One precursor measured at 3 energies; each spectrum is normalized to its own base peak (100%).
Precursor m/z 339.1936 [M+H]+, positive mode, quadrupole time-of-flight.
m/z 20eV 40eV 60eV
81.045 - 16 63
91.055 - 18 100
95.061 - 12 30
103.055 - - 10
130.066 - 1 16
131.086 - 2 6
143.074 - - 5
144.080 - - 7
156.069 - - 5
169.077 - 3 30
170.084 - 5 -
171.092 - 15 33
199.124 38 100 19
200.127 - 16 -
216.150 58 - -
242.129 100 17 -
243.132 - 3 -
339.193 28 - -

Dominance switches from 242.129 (C14H16N3O+) to 91.055 (C7H7+) across the collision energy range.
FRAGMENTS	242.129 C14H16N3O+, 216.150 C13H18N3+, 199.124 C13H15N2+, 95.061 C5H7N2+, 91.055 C7H7+, 81.045 C4H5N2+
FORMULA	C18H22N6O
SMILES	c1ccccc1CCCn1ccnc1CNC(=O)NCc1cc[nH]n1
